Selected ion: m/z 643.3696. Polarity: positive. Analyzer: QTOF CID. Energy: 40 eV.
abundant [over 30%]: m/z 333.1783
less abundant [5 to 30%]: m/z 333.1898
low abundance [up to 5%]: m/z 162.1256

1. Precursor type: [2M+Na]+
2. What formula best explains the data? C17H22N6
3. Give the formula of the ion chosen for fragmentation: C34H44N12Na+
4. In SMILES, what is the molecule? Cc1cc(NCC(Cc2ccccc2)N(C)C)n2ncnc2n1
5. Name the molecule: N-[2-(dimethylamino)-3-phenylpropyl]-5-methyl-[1,2,4]triazolo[1,5-a]pyrimidin-7-amine
